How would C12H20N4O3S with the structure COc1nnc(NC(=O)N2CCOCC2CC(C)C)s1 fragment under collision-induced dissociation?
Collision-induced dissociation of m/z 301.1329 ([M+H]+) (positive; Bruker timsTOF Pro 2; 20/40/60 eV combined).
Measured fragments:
mz,intensity
301.133,846
170.118,232
158.003,999
144.139,707
142.979,21
125.976,27
114.056,835
88.040,213
86.061,52
85.970,20
83.086,386
70.029,28
CCS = 167.9
